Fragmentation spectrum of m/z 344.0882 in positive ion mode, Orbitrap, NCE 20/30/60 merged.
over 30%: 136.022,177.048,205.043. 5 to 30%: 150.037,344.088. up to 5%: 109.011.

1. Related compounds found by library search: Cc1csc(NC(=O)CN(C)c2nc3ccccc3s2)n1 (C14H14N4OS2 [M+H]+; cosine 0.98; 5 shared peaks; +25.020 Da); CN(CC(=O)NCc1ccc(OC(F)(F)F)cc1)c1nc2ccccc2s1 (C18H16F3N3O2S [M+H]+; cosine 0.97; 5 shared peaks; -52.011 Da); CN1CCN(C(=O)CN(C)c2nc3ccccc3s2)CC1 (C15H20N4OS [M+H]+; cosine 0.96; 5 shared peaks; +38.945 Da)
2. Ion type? [M+H]+
3. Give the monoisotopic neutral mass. 343.0813
4. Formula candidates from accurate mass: C17H17N3OS2 (-1.1 ppm), C11H20Cl2FN5S (+2.5 ppm), C14H18NO7P (-3.4 ppm); 43 CHNOPSFCl formulas within 5 ppm
5. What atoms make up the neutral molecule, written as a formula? C17H17N3OS2
6. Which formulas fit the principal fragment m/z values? 205.043 C10H9N2OS+; 177.048 C9H9N2S+; 150.037 C8H8NS+; 136.022 C7H6NS+; 109.011 C6H5S+
7. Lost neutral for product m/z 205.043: C7H9NS
8. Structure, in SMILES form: c1ccc2nc(N(C)CC(=O)Nc3ccccc3SC)sc2c1
